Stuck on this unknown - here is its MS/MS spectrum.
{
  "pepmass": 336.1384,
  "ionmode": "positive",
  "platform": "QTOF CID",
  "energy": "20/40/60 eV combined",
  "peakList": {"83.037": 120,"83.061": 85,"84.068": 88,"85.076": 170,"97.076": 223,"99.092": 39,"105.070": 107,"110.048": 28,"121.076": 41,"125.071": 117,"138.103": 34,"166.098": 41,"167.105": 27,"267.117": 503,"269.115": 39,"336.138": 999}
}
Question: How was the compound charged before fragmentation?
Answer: [M+H]+
Question: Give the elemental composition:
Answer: C16H21N3O3S
Question: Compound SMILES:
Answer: Cc1ccc(S(=O)(=O)N2CCN(Cc3ccon3)CC2)c(C)c1
